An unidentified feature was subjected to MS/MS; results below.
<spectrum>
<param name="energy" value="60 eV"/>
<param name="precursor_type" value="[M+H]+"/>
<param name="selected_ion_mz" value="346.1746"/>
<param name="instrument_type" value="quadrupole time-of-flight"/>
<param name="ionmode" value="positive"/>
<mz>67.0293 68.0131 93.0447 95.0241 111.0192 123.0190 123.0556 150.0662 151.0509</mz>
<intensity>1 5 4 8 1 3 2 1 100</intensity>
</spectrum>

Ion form [M+H]+; neutral M computed as 346.1746 - 1.0073 = 345.1673.
formula_candidates=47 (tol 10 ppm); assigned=C16H22F3N3O2; error=+2.6 ppm; rdbe=6
Interpreting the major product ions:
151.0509 C7H7N2O2+, loss of C9H16F3N
95.0241 C4H3N2O+, loss of C12H20F3NO
93.0447 C5H5N2+, loss of C11H18F3NO2
Matched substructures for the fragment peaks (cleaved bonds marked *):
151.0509 *C(=O)c1cc2n(n1)CCCO2
Note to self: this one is O=C(c1cc2n(n1)CCCO2)N(CCC(F)(F)F)C1CCCCC1, C16H22F3N3O2.
